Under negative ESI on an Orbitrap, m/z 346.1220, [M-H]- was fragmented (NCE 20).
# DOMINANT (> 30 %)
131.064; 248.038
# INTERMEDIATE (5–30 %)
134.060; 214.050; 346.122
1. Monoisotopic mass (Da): 347.1304
2. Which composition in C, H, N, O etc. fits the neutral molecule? C17H21N3O3S
3. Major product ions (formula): 248.038 C12H10NO3S-, 214.050 C12H8NO3-, 134.060 C8H8NO-, 131.064 C5H11N2S-
4. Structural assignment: CCN=C1SC(CC(=O)Nc2ccc(C(C)=O)cc2)C(=O)N1CC
